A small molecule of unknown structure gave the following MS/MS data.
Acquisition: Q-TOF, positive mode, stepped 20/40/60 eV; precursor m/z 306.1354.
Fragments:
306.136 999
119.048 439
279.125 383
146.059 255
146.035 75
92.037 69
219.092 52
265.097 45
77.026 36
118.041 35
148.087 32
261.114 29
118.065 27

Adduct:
[M+H]+
Which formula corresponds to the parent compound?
C17H15N5O
Can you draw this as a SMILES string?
C=CCN(C(=O)c1ccnc(-n2cncn2)c1)c1ccccc1
